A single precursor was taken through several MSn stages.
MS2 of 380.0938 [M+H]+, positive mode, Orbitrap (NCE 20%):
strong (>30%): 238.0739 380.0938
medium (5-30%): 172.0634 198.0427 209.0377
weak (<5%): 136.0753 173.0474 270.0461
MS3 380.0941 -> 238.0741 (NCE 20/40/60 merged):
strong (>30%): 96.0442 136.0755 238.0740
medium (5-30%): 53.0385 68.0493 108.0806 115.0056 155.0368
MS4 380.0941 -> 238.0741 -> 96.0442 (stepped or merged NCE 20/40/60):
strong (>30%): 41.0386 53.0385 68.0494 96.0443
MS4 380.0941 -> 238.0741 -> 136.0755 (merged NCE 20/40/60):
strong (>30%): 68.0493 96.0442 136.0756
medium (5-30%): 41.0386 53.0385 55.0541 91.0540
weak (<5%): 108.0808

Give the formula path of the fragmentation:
C16H19ClN5O2S+ -(C5H6N2OS)-> C11H13ClN3O+ -(C6H7ClN2)-> C5H6NO+
C16H19ClN5O2S+ -(C5H6N2OS)-> C11H13ClN3O+ -(C3H3ClN2)-> C8H10NO+
1. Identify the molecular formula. C16H18ClN5O2S
2. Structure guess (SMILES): Cc1cnc2n(c1=O)C(CC(=O)N1CC(Cn3cc(Cl)cn3)C1)CS2
